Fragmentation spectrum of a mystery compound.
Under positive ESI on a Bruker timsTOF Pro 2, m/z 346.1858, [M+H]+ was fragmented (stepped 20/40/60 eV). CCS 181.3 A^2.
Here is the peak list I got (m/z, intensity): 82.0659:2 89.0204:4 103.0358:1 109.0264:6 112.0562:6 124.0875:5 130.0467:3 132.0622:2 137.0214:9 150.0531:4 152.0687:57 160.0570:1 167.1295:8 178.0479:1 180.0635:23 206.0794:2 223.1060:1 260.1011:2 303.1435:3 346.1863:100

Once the [M+H]+ adduct is accounted for, M = 346.1858 - 1.0073 = 345.1785 Da.
For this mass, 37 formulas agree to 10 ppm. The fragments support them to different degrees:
C11H24N9O2P -1.5 ppm, 95%
C15H22F3N5O +2.5 ppm, 100%
C17H23N5O3 -4.5 ppm, 93%
C14H24FN5O4 -7.8 ppm, 94%
Alternative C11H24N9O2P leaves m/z 112.0562 unexplained; C15H22F3N5O annotates it as C6H7FN+.
Most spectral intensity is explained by C15H22F3N5O; it sits at +2.5 ppm with RDBE 6.
Main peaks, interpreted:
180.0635 C7H9F3NO+, loss of C8H14N4
167.1295 C8H15N4+, loss of C7H8F3NO
152.0687 C6H9F3N+, loss of C9H14N4O
150.0531 C6H7F3N+, loss of C9H16N4O
137.0214 C5H4F3O+, loss of C10H19N5
112.0562 C6H7FN+, loss of C9H16F2N4O
109.0264 C4H4F3+, loss of C11H19N5O
89.0204 C4H3F2+, loss of C11H20FN5O
Fragment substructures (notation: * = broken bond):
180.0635 *C(=O)C1CN(C)CC1C(F)(F)F
167.1295 *N1CCN(c2cnn(C)c2)CC1
152.0687 *C1CN(C)CC1C(F)(F)F
150.0531 *C1CN(C)CC1C(F)(F)F
Spectrum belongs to 1-(1-methyl-1H-pyrazol-4-yl)-4-[(3S,4S)-1-methyl-4-(trifluoromethyl)pyrrolidine-3-carbonyl]piperazine (C15H22F3N5O); structure given as C(=O)(C1CN(C)CC1C(F)(F)F)N1CCN(c2cnn(C)c2)CC1.
